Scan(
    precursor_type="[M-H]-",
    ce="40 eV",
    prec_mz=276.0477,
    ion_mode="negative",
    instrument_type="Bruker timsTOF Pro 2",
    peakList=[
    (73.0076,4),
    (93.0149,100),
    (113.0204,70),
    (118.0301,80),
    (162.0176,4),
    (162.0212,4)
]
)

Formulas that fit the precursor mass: C14H9F2NO3 (-0.3 ppm), C6H11ClF3N5O2 (-1.3 ppm), C7H9F2N7OS (-2.7 ppm), C9H9F6NO2 (+4.4 ppm), C7H14F2NO6P (+8.3 ppm); 41 CHNOPSFCl formulas within 10 ppm. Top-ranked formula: C14H9F2NO3. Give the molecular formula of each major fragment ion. 118.0301 C7H4NO-; 113.0204 C6H3F2-; 93.0149 C6H2F-. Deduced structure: c1cc(NC(=O)c2c(F)cccc2F)ccc1C(=O)O. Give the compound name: 4-(2,6-difluorobenzamido)benzoic acid.
